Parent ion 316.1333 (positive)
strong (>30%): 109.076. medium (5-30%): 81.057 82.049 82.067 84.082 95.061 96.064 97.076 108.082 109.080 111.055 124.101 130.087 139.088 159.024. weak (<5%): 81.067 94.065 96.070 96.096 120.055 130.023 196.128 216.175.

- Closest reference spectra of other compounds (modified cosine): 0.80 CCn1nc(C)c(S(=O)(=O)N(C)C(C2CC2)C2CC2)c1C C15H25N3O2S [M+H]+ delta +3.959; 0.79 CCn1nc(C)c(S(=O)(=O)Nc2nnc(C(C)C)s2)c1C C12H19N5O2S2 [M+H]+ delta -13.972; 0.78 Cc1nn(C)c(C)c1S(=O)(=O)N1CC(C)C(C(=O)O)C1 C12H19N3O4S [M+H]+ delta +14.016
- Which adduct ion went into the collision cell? [M+H]+
- Neutral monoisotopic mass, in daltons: 315.1253
- Determine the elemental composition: C13H21N3O4S
- Product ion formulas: 124.101 C7H12N2+, 109.076 C6H9N2+, 108.082 C7H10N+, 97.076 C5H9N2+, 95.061 C5H7N2+
- Seeing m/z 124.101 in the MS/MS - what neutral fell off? C6H10NO4S
- Putative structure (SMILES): n1c(C)c(S(=O)(=O)N2CCC(C(=O)O)CC2)c(C)n1CC
- Instrument: Bruker timsTOF Pro 2
- CE: 60 eV
- Collision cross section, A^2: 170.2
